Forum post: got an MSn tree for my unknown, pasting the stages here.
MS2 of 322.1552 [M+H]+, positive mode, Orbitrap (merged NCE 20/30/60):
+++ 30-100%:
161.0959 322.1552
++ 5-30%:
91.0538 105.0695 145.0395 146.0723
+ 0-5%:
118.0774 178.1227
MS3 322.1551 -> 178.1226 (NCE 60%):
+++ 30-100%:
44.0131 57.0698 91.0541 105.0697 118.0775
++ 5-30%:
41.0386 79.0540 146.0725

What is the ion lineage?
C19H20N3O2+ -(C8H4N2O)-> C11H16NO+
1. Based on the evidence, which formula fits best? C19H19N3O2
2. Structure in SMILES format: CC(C)(C)c1ccc(C(=O)Nc2cc(-c3ccccn3)no2)cc1
3. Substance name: 4-TERT-BUTYL-N-[3-(PYRIDIN-2-YL)-1,2-OXAZOL-5-YL]BENZAMIDE
